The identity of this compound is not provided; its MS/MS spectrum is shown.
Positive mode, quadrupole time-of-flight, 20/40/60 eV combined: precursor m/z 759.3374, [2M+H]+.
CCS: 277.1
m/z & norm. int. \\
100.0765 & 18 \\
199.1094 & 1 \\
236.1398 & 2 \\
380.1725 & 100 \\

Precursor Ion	C40H43N10O6+
Fragments	380.1725 C20H22N5O3+, 100.0765 C5H10NO+
Diagnostic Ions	100.0765 = methylene-morpholinium
Formula	C20H21N5O3
Rdbe	13
Groups	amide, tertiary amine, benzene ring, morpholine, pyrazole
Smiles	O=C(CN1CCOCC1)Nc1ccc(NC(=O)c2n[nH]c3ccccc23)cc1
